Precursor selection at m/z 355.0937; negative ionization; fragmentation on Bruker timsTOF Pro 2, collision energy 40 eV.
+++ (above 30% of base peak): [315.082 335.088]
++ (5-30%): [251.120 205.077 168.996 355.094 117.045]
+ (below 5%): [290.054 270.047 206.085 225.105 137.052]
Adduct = [M-H]-
Candidate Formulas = C16H18F2N2O3S (+1.0 ppm), C11H22ClN4O5P (-1.8 ppm), C12H22F5O2PS (+3.2 ppm), C13H19ClF6O2 (+9.0 ppm); 113 CHNOPSFCl formulas within 10 ppm
Formula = C16H18F2N2O3S
Fragments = 335.088 C16H16FN2O3S-, 315.082 C16H15N2O3S-, 290.054 C14H11FN2O2S-, 168.996 C7H5O3S-, 117.045 C7H5N2-
Smiles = CCOCc1cccc(S(=O)(=O)Nc2cccc(C(C)(F)F)n2)c1
